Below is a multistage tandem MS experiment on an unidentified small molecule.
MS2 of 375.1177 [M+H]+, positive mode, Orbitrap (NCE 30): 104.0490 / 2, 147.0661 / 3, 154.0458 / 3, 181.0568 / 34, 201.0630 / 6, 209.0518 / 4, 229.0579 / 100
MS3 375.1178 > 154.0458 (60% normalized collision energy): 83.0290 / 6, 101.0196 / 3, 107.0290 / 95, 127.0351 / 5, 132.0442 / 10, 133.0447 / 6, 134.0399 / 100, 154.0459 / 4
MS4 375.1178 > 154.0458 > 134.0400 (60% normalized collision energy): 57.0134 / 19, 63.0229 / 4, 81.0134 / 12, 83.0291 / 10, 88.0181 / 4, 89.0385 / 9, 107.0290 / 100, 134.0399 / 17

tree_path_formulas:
C17H14F3N6O+ -(C9H8FN5O)-> C8H6F2N+ -(FH)-> C8H5FN+
{"formula": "C17H13F3N6O", "smiles": "O=C(Cn1nnc(-c2ccccc2)n1)NN=Cc1ccccc1C(F)(F)F"}
